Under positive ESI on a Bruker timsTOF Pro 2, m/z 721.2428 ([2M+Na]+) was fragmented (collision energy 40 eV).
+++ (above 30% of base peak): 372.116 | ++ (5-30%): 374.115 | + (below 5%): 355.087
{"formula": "C17H20FN3O2S"}
